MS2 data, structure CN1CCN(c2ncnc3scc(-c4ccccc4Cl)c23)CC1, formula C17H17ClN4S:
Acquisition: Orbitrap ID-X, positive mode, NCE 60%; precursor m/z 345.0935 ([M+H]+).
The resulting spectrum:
mz 42.034; abundance 4
mz 44.050; abundance 22
mz 58.065; abundance 7
mz 84.081; abundance 6
mz 201.021; abundance 8
mz 225.048; abundance 5
mz 238.044; abundance 3
mz 244.994; abundance 12
mz 252.059; abundance 73
mz 261.024; abundance 4
mz 288.036; abundance 100
mz 314.051; abundance 3
